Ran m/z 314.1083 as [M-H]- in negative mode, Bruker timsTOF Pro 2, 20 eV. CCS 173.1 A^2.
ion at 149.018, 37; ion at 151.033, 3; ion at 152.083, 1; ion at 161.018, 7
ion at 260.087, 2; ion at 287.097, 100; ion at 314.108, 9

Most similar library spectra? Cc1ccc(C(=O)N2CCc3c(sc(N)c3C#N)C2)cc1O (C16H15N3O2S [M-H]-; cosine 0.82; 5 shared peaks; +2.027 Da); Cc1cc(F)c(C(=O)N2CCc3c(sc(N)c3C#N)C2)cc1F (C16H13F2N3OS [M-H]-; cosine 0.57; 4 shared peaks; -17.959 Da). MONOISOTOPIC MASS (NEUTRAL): 315.1154. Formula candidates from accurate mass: C15H17N5OS (+0.6 ppm), C13H19FN3O3P (+2.4 ppm), C10H12F3N9 (-3.8 ppm), C8H22N5O4PS (+8.1 ppm), C11H23ClFN3O2S (-8.8 ppm); 41 CHNOPSFCl formulas within 10 ppm. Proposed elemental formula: C15H17N5OS. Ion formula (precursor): C15H16N5OS-. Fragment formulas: 287.097 C14H15N4OS-, 161.018 C8H5N2S-, 149.018 C7H5N2S-. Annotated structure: [nH]1nc(C)c(CC(=O)N2CCc3c(sc(N)c3C#N)C2)c1C.
